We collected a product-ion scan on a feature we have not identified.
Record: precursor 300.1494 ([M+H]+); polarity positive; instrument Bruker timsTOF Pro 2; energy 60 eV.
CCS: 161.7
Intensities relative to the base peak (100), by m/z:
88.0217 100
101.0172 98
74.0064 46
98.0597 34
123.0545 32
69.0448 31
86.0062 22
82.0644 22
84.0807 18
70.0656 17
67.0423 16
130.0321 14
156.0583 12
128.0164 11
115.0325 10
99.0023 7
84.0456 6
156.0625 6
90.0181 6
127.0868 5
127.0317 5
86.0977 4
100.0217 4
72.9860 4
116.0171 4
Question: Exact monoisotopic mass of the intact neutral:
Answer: 299.1416
Question: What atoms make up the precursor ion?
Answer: C12H22N5O2S+
Question: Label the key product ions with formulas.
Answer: 123.0545 C6H7N2O+; 101.0172 C3H5N2S+; 98.0597 C5H8NO+
Question: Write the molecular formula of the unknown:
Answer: C12H21N5O2S
Question: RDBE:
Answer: 5
Question: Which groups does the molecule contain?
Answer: amide; tertiary amine; aniline nitrogen; morpholine
Question: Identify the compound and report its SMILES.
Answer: CCc1nsc(N2CCOC(CN(C)CC(N)=O)C2)n1
